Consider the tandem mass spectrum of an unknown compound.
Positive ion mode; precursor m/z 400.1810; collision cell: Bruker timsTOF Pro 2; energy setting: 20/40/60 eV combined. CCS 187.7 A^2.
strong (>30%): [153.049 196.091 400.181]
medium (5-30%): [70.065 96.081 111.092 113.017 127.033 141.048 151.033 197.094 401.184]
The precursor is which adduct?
[M+H]+
Give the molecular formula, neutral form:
C20H25N5O2S
Deduced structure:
Cc1cc(C)cc(OCc2noc(CN3CCCN(c4nccs4)CC3)n2)c1
Compound:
1-({3-[(3,5-dimethylphenoxy)methyl]-1,2,4-oxadiazol-5-yl}methyl)-4-(1,3-thiazol-2-yl)-1,4-diazepane
